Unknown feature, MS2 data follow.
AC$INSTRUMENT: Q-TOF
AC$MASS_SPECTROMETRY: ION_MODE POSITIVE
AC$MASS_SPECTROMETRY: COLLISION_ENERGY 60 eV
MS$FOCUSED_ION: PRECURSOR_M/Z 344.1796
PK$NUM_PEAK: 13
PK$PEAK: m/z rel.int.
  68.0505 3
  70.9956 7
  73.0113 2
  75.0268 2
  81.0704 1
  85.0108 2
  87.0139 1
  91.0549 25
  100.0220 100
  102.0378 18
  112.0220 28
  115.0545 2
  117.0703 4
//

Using [M+H]+, the arithmetic 344.1796 - 1.0073 gives 343.1723 Da for M.
Of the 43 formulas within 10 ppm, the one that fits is C19H25N3OS (+1.4 ppm, RDBE 9).
Fragment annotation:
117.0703 C9H9+, loss of C10H17N3OS
112.0220 C5H6NS+, loss of C14H20N2O
100.0220 C4H6NS+, loss of C15H20N2O
91.0549 C7H7+, loss of C12H19N3OS; benzyl/tropylium
68.0505 C4H6N+, loss of C15H20N2OS
Matched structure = 3-methyl-3-[(2-methyl-1,3-thiazol-5-yl)methyl]-1-(4-phenylcyclohexyl)urea, C19H25N3OS, Cc1ncc(CN(C)C(=O)NC2CCC(c3ccccc3)CC2)s1
